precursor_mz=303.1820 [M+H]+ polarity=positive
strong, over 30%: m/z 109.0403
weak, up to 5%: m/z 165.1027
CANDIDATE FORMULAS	C16H22N4O2 (+1.5 ppm), C14H27N2O3P (-4.0 ppm), C13H26N4O2S (-9.7 ppm); 16 CHNOPSFCl formulas within 10 ppm
FORMULA	C16H22N4O2
FRAGMENTS	109.0403 C5H5N2O+
SMILES	Cc1nn(C(C)(C)C)cc1C(=O)NCc1cccc(CO)n1
INSTRUMENT	Bruker timsTOF Pro 2
COLLISION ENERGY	40 eV
CCS	181.4
